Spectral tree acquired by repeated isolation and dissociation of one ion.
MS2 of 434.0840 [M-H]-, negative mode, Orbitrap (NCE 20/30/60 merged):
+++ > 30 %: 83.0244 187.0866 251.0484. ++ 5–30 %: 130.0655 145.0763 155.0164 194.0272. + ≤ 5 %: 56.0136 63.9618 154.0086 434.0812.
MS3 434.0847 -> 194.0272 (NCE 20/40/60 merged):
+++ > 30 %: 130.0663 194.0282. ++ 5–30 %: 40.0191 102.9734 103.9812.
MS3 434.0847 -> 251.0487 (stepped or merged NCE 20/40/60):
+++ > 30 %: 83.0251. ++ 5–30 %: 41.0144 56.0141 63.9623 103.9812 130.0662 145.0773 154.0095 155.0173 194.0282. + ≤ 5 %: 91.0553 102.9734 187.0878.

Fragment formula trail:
C19H20N3O5S2- -(C8H9NO2S)-> C11H11N2O3S-
Q: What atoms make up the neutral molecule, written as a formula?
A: C19H21N3O5S2
Q: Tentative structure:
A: Cc1ccc(S(=O)(=O)Cc2noc(CCNS(=O)(=O)c3ccc(C)cc3)n2)cc1
Q: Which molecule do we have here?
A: 4-METHYL-N-(2-{3-[(4-METHYLBENZENESULFONYL)METHYL]-1,2,4-OXADIAZOL-5-YL}ETHYL)BENZENE-1-SULFONAMIDE
